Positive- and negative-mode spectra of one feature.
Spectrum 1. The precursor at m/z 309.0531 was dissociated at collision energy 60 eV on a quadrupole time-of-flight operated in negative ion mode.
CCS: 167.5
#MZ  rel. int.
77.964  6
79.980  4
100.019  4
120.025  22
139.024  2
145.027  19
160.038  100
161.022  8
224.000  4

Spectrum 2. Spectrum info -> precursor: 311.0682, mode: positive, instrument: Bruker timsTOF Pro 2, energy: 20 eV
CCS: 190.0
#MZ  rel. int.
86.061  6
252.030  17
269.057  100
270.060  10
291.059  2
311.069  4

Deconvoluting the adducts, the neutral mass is 310.0604 from 309.0531 as [M-H]-; 310.0609 from 311.0682 as [M+H]+.
- What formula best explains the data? C11H13F3N2O3S
- Which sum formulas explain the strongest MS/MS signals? from the [M+H]+ precursor, 269.057 C9H12F3N2O2S+, 252.030 C9H9F3NO2S+, 86.061 C4H8NO+
- 2D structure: CC(=O)NCCNS(=O)(=O)c1cccc(C(F)(F)F)c1
